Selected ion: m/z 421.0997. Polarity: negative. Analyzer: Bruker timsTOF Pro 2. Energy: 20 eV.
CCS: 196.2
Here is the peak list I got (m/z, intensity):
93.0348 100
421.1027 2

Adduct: [M-H]-
Candidate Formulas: C13H22F4N4O3S2 (+0.1 ppm), C20H23ClN2O4S (+0.6 ppm), C12H18F4N4O8 (+2.1 ppm), C15H23N2O10P (-4.9 ppm); 249 CHNOPSFCl formulas within 10 ppm
Formula: C20H23ClN2O4S
Name: 1-(4-chlorobenzenesulfonyl)-N-(2-phenoxyethyl)piperidine-4-carboxamide
Smiles: O=C(NCCOc1ccccc1)C1CCN(S(=O)(=O)c2ccc(Cl)cc2)CC1
